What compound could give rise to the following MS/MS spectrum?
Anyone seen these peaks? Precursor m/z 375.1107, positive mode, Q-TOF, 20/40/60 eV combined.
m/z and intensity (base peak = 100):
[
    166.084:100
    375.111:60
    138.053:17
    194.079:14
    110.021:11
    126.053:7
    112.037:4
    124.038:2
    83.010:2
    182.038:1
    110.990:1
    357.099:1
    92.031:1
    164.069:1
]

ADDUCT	[M+H]+
PRECURSOR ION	C15H18F3N4O2S+
FORMULA	C15H17F3N4O2S
RDBE	8
SMILES	O=C(NCc1noc(-c2cccs2)n1)C1CCCN(CC(F)(F)F)C1
